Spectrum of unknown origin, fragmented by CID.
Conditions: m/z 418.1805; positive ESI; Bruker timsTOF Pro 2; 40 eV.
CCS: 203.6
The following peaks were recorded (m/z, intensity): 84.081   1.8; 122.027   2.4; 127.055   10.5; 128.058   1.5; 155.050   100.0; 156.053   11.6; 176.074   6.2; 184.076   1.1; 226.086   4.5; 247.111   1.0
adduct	[M+H]+
neutral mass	417.1722
precursor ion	C21H28N3O4S+
fragments	226.086 C14H12NO2+; 176.074 C7H14NO2S+; 155.050 C11H7O+; 127.055 C10H7+
formula	C21H27N3O4S
rdbe	10
groups	amide, sulfonamide, benzene ring, piperidine
smiles	CCS(=O)(=O)N1CCC(NC(=O)CCNC(=O)c2ccc3ccccc3c2)CC1
name	N-[1-(ethanesulfonyl)piperidin-4-yl]-3-[(naphthalen-2-yl)formamido]propanamide
